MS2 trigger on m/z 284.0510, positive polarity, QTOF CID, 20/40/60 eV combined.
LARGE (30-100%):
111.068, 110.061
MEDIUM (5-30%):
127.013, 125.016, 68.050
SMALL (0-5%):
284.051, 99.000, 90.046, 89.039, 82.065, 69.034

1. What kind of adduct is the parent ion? [M+H]+
2. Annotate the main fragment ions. 125.016 C7H6Cl+; 111.068 C6H9NO+; 110.061 C6H8NO+; 68.050 C4H6N+
3. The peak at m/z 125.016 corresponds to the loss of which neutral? C6H9NO2S
4. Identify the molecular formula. C13H14ClNO2S
5. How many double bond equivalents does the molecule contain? 7
6. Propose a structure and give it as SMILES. Cc1nc(CS(=O)Cc2ccc(Cl)cc2)oc1C
